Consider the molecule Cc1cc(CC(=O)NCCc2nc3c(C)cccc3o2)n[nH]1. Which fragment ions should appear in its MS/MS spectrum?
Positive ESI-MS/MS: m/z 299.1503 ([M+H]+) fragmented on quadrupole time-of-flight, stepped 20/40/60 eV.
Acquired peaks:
	299.151 : 9 (C16H19N4O2+)
	177.103 : 13 (C10H13N2O+)
	160.076 : 100 (C10H10NO+)
	148.076 : 12 (C9H10NO+)
	140.082 : 32 (C6H10N3O+)
	123.056 : 23 (C6H7N2O+)
	117.058 : 6 (C8H7N+)
	107.049 : 12
	95.061 : 35 (C5H7N2+)
	79.055 : 9
	77.039 : 9 (C6H5+)
Collision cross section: 171.6
